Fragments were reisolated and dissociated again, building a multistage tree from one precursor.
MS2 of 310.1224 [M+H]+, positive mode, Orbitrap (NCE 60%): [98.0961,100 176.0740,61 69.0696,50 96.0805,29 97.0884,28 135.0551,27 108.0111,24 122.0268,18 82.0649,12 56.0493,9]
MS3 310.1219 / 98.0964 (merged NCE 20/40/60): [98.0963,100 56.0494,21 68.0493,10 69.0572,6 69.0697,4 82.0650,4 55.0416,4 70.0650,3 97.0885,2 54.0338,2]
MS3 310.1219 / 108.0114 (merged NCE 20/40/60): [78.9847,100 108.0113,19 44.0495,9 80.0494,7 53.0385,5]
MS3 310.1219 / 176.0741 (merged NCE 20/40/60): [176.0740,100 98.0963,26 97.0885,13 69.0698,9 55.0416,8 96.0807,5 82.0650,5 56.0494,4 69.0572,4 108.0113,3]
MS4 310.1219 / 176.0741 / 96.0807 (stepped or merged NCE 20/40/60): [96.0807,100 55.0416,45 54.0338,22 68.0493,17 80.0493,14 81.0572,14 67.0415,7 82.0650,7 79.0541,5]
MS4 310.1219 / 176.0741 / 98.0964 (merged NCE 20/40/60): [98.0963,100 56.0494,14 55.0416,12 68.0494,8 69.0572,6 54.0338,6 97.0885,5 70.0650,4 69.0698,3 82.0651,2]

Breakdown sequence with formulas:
C14H20N3O3S+, minus C8H8N2O3S gives C6H12N+
C14H20N3O3S+, minus C12H14N2O gives C2H6NO2S+
C14H20N3O3S+, minus C7H6N2O gives C7H14NO2S+, minus CH4O2S gives C6H10N+
C14H20N3O3S+, minus C7H6N2O gives C7H14NO2S+, minus CH2O2S gives C6H12N+
Formula: C14H19N3O3S
Smiles: CS(=O)(=O)N1CCC(CNc2nc3ccccc3o2)CC1
